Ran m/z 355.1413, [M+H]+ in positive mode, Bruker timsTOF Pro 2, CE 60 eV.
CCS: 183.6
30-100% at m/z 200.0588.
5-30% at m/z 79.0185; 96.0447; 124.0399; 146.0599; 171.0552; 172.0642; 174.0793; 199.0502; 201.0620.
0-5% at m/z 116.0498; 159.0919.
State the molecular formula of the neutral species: C18H18N4O4
SMILES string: COc1ccccc1-c1nn(C)cc1C(=O)NCc1ccc(C(N)=O)o1
What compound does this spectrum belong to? N-[(5-carbamoylfuran-2-yl)methyl]-3-(2-methoxyphenyl)-1-methyl-1H-pyrazole-4-carboxamide
